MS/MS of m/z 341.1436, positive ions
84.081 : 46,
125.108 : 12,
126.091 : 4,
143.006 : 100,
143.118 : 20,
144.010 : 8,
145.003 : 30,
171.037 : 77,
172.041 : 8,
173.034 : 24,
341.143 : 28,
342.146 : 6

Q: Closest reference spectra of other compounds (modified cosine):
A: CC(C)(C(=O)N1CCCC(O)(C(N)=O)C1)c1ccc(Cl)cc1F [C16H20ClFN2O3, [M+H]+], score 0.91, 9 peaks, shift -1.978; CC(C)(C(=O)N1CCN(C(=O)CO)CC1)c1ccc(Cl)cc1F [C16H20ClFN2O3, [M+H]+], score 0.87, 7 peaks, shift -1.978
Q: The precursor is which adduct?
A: [M+H]+
Q: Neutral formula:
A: C17H22ClFN2O2
Q: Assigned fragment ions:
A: 171.037 C9H9ClF+; 143.118 C7H15N2O+; 126.091 C7H12NO+; 125.108 C7H13N2+; 84.081 C5H10N+
Q: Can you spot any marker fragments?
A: 84.081 = tetrahydropyridinium (piperidine type)
Q: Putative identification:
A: N-{1-[2-(4-chloro-2-fluorophenyl)-2-methylpropanoyl]piperidin-3-yl}acetamide
Q: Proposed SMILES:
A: CC(=O)NC1CCCN(C(=O)C(C)(C)c2ccc(Cl)cc2F)C1
Q: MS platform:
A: Bruker timsTOF Pro 2
Q: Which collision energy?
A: 20/40/60 eV combined
Q: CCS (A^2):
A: 174.1
